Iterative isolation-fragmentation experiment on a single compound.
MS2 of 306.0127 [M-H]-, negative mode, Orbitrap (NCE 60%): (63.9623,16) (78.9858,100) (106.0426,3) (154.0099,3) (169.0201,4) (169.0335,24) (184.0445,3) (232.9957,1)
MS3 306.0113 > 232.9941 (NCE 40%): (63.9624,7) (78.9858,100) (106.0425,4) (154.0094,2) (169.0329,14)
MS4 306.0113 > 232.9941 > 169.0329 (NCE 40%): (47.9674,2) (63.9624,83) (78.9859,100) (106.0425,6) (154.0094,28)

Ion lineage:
C10H12NO6S2- -(C2H3NO2)-> C8H9O4S2- -(O2S)-> C8H9O2S-
Q: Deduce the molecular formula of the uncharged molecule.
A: C10H13NO6S2
Q: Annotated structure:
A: Cc1ccc(S(C)(=O)=O)cc1S(=O)(=O)NCC(=O)O
